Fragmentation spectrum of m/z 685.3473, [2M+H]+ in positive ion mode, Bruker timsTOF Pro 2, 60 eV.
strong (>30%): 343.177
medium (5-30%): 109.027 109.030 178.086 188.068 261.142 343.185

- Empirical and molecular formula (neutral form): C18H22N4O3
- Which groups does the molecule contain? amide; pyrrolidine; furan; pyrimidine
- Assigned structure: Cc1occc1C(=O)N1CCC(c2cc(O)nc(N3CCCC3)n2)C1
- Give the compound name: 6-[1-(2-methylfuran-3-carbonyl)pyrrolidin-3-yl]-2-(pyrrolidin-1-yl)pyrimidin-4-ol
